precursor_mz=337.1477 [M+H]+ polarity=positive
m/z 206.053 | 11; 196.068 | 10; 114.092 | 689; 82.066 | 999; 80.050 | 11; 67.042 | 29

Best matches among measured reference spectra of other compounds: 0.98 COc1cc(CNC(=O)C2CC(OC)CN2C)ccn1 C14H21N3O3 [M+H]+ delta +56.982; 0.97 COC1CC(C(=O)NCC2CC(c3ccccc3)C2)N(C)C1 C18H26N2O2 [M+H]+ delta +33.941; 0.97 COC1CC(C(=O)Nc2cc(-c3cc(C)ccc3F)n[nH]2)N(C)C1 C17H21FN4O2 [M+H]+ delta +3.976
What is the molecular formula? C16H18F2N4O2
Deduced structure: COC1CC(C(=O)Nc2cc(-c3cccc(F)c3F)n[nH]2)N(C)C1
MS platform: Bruker timsTOF Pro 2
Which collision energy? 40 eV
Collision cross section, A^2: 179.9
